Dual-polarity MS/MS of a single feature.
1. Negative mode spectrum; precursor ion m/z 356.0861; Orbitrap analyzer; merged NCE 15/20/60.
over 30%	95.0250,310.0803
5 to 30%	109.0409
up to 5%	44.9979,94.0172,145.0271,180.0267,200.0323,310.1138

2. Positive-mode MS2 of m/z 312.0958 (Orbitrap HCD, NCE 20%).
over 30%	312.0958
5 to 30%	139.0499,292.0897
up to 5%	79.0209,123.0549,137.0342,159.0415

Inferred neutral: 311.0879 from 356.0861 as [M+HCOO]-, 311.0885 from 312.0958 as [M+H]+
FORMULA	C14H12F3N3O2
FRAGMENTS	from the [M+H]+ precursor, 292.0897 C14H12F2N3O2+, 139.0499 C6H7N2O2+, 137.0342 C6H5N2O2+
SMILES	COc1ncc(C(=O)NCc2ccc(C(F)(F)F)cc2)cn1
NAME	2-METHOXY-N-{[4-(TRIFLUOROMETHYL)PHENYL]METHYL}PYRIMIDINE-5-CARBOXAMIDE
